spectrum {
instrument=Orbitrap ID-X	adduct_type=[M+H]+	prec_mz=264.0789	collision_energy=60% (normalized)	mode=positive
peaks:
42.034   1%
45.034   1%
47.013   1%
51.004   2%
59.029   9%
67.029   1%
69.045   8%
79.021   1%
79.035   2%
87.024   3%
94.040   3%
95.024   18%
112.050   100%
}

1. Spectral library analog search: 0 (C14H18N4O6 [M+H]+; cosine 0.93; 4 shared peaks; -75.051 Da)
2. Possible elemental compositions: C7H13F4N3OS (+0.3 ppm), C9H11F2N3O4 (-0.5 ppm), C11H15ClFNO3 (-3.1 ppm); 15 CHNOPSFCl formulas within 5 ppm
3. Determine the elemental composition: C9H11F2N3O4
4. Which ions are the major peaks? 112.050 C4H6N3O+; 95.024 C4H3N2O+; 94.040 C4H4N3+; 87.024 C4H4FO+; 69.045 C3H5N2+; 59.029 C3H4F+
5. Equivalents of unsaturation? 5
6. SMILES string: Nc1ccn(C2OC(CO)C(O)C2(F)F)c(=O)n1
7. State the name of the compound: gemcitabine
8. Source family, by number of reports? Trichocomaceae
